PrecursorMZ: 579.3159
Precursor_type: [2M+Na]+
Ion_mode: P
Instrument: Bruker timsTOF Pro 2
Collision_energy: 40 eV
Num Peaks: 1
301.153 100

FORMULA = C15H22N2O3
